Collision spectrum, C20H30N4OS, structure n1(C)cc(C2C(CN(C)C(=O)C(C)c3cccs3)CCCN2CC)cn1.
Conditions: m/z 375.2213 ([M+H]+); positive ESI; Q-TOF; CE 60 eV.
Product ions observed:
m/z               RelativeIntensity ion
77.0390           10
93.0449           6                 C5H5N2+
94.0654           18                C6H8N+
95.0607           100               C5H7N2+
106.0657          7                 C7H8N+
107.0733          6                 C7H9N+
108.0812          21                C7H10N+
111.0266          82                C6H7S+
119.0616          13                C7H7N2+
120.0685          16                C7H8N2+
124.1124          7                 C8H14N+
135.0921          48                C8H11N2+
